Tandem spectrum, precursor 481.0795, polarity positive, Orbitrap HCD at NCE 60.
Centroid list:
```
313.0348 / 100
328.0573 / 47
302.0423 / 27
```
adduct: [M+H]+
neutral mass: 480.0726
precursor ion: C21H21O11S+
formula: C21H20O11S
smiles: COc1c2c(c(O)c3c(=O)c4c(OC)c(OS(=O)(=O)O)ccc4oc13)C1CCCC(C)(O2)O1
